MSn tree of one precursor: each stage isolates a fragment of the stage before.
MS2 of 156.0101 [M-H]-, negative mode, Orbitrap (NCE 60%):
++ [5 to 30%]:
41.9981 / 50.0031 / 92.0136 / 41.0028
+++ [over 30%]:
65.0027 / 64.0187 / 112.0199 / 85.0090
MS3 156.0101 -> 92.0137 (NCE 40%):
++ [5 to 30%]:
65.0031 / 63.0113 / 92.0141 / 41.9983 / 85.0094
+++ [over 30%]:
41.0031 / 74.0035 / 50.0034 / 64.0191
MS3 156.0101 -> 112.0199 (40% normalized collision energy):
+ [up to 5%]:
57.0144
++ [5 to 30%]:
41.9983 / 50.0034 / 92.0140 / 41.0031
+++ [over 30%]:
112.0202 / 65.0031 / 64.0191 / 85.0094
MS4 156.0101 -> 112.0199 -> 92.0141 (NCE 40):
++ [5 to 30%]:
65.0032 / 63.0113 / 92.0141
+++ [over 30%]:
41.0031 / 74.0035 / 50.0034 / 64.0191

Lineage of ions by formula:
C6H3FNO3- -(CHFO2)-> C5H2NO-
C6H3FNO3- -(CO2)-> C5H3FNO- -(FH)-> C5H2NO-
1. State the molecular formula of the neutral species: C6H4FNO3
2. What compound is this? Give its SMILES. O=C(O)c1cc(F)c[nH]c1=O
3. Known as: 5-FLUORO-2-HYDROXYNICOTINIC ACID
